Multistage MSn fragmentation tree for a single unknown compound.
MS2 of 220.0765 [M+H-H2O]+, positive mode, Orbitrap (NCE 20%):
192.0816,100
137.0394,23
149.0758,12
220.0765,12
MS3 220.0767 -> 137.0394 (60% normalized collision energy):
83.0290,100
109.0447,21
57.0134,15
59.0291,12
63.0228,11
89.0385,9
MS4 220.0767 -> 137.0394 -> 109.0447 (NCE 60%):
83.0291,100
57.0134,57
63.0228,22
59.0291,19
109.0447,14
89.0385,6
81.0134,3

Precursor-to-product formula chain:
C12H11FNO2+ -(C4H5NO)-> C8H6FO+ -(CO)-> C7H6F+
Best-fit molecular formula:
C12H12FNO3
SMILES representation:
Cc1ccc(F)c(C(=O)NC2(C(=O)O)CC2)c1
